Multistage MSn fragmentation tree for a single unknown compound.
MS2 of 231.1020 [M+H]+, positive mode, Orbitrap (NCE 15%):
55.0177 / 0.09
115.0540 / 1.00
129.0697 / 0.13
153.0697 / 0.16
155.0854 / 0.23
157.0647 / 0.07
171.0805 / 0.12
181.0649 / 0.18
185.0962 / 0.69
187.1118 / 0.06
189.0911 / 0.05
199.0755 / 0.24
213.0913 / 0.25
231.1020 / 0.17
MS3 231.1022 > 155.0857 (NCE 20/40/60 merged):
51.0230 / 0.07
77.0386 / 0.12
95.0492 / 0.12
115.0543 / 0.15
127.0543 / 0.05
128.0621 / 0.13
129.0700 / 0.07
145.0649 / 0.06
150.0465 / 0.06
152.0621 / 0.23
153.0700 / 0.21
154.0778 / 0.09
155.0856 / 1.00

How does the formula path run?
C14H15O3+ -(C2H4O3)-> C12H11+
Which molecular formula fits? C14H14O3. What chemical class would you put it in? Phenylpropanoids and polyketides / Kavalactones. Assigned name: Kawain. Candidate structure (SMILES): COC1=CC(=O)OC(C=Cc2ccccc2)C1.
